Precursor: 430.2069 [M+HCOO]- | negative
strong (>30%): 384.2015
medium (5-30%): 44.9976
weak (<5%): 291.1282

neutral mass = 385.2089
formula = C18H26F3N5O
neutral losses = CH2O2 (formic acid from the adduct) to 384.2015
rdbe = 7
smiles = O=C(CN1CCC(Nc2cc(C(F)(F)F)ncn2)CC1)N1CCCCCC1
instrument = Orbitrap ID-X
collision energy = 20% (normalized)
